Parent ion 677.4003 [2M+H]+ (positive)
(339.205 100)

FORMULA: C17H22N8
RDBE: 11
INSTRUMENT: Bruker timsTOF Pro 2
COLLISION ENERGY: 20 eV
CCS: 241.2
